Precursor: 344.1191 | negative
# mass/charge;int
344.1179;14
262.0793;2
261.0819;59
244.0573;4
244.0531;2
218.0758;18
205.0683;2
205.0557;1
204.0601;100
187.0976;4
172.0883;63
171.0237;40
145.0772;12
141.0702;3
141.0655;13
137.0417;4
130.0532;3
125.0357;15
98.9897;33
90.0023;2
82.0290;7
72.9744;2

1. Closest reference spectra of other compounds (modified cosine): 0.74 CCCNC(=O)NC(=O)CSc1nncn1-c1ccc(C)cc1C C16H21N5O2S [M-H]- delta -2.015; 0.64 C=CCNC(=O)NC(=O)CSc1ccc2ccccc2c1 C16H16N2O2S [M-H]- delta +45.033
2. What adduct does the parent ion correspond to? [M-H]-
3. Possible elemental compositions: C16H19N5O2S (+1.2 ppm), C10H25Cl2N7S (-1.6 ppm), C13H26ClFNO4P (-2.4 ppm); 66 CHNOPSFCl formulas within 10 ppm
4. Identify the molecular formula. C16H19N5O2S
5. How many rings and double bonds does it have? 10
6. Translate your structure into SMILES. CCc1ccccc1-n1cnnc1SCC(=O)NC1CNC(=O)C1
7. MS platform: Bruker timsTOF Pro 2
8. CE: stepped 20/40/60 eV
9. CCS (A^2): 182.5
